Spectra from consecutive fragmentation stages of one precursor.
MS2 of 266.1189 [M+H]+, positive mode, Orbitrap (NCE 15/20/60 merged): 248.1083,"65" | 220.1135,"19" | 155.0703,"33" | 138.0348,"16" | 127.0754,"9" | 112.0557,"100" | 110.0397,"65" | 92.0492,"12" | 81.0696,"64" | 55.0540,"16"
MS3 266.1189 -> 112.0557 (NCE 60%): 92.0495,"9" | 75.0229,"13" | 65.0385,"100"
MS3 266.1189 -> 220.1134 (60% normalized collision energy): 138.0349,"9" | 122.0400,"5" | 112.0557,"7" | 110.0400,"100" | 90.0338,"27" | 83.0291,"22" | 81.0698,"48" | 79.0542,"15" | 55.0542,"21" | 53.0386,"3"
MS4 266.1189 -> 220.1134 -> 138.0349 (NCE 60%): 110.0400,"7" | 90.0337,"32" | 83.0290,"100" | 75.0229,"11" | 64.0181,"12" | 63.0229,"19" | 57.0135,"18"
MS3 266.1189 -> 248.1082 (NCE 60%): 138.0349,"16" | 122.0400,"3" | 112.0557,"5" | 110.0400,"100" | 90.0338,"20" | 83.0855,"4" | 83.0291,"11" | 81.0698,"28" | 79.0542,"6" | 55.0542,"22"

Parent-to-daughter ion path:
C14H17FNO3+ -(C8H10O3)-> C6H7FN+
C14H17FNO3+ -(CH2O2)-> C13H15FNO+ -(C6H10)-> C7H5FNO+
C14H17FNO3+ -(H2O)-> C14H15FNO2+
1. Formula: C14H16FNO3
2. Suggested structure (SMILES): O=C(O)C1CCCCC1C(=O)Nc1ccccc1F
